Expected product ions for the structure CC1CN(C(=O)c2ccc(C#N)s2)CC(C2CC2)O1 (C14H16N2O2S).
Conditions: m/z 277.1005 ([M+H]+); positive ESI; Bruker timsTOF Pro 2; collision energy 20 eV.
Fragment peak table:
82.0659 -- 2 <C5H8N+>; 86.0605 -- 3 <C4H8NO+>; 122.0062 -- 3 <C6H4NS+>; 124.1127 -- 13 <C8H14N+>; 135.9855 -- 100 <C6H2NOS+>; 149.0429 -- 3; 176.0526 -- 8 <C10H10NS+>; 193.0440 -- 7 <C9H9N2OS+>; 194.0273 -- 13 <C9H8NO2S+>; 221.0379 -- 5 <C10H9N2O2S+>; 259.0907 -- 23 <C14H15N2OS+>; 277.1007 -- 46 <C14H17N2O2S+>
Ion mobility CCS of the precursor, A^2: 167.0
